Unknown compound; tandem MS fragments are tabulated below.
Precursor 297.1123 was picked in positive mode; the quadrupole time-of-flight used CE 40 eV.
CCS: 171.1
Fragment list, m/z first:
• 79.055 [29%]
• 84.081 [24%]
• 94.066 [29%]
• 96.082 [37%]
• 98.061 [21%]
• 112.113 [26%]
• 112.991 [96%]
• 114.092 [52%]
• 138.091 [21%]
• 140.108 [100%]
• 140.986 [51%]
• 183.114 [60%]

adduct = [M+H]+
formula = C13H17ClN4O2
smiles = O=C(NCC1CN(C2CC2)CCO1)c1ncncc1Cl
